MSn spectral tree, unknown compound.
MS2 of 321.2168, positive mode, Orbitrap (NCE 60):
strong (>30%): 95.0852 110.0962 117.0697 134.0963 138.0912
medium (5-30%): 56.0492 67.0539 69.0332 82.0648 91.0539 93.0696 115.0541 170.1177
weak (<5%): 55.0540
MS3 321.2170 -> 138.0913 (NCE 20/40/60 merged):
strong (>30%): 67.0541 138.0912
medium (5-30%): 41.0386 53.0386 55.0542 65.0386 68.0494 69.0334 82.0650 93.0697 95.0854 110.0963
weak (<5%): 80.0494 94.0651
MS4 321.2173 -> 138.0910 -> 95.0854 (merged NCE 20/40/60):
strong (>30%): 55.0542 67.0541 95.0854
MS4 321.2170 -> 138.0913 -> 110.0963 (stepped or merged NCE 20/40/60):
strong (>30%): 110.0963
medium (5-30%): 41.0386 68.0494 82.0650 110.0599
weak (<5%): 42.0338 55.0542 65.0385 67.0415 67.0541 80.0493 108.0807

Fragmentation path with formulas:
C18H29N2O3+ -(C10H17NO2)-> C8H12NO+ -(CHNO)-> C7H11+
C18H29N2O3+ -(C10H17NO2)-> C8H12NO+ -(CO)-> C7H12N+
{"adduct": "[M+H]+", "formula": "C18H28N2O3", "name": "Dap-NE", "smiles": "COC(C1CCCN1)C(C)C(=O)NC(C)C(O)c1ccccc1"}
